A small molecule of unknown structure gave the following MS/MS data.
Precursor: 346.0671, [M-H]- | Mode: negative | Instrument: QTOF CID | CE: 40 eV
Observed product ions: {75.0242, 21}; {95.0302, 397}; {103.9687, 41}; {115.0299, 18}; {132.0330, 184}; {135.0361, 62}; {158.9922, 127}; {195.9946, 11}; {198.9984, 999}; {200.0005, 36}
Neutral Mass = 347.0740
Precursor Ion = C16H13FN3O3S-
Fragments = 158.9922 C6H4FO2S-, 95.0302 C6H4F-
Formula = C16H14FN3O3S
Rdbe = 11
Groups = sulfonamide, benzene ring, aryl fluoride
Smiles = O=S(=O)(Nc1nnc(CCc2ccccc2)o1)c1ccccc1F
Name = 2-fluoro-N-[5-(2-phenylethyl)-1,3,4-oxadiazol-2-yl]benzene-1-sulfonamide
